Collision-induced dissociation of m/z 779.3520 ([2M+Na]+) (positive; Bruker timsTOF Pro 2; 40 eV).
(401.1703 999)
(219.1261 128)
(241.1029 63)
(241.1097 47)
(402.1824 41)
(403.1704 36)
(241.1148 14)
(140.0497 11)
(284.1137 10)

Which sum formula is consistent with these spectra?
C20H22N6O2
Identify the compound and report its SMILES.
Cc1ccc(-c2noc(CN3CCN(C(=O)c4cnc(C)cn4)CC3)n2)cc1
